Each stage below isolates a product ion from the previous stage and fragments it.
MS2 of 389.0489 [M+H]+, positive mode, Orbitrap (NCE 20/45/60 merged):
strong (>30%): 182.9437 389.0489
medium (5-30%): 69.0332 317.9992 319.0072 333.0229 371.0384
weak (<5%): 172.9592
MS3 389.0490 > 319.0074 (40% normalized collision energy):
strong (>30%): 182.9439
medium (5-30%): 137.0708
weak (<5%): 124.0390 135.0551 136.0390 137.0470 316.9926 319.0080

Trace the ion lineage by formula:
C18H18BrN2O3+ -(C4H6O)-> C14H12BrN2O2+
{"formula": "C18H17BrN2O3", "smiles": "C1CCC(=O)N1c1ccc(NC(=O)c2cccc(Br)c2)cc1OC"}
